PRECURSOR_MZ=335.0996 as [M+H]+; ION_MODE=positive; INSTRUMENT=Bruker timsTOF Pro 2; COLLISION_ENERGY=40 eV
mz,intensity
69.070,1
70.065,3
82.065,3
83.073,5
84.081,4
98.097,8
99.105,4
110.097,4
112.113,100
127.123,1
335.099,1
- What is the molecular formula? C14H20ClFN2O2S
- Substructure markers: 84.081 = tetrahydropyridinium (piperidine type)
- 2D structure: C1CC(CN(C)S(=O)(=O)c2ccc(F)cc2Cl)CCN1C
